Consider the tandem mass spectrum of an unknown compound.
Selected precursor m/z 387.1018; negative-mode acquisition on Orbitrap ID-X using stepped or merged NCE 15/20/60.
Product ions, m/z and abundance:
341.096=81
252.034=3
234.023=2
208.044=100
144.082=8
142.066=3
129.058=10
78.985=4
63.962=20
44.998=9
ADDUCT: [M+HCOO]-
NEUTRAL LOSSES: CH2O2 (formic acid from the adduct) to 341.096
FORMULA: C18H18N2O3S
SMILES: Cc1ccc(NC(=O)CS(=O)(=O)c2cn(C)c3ccccc23)cc1
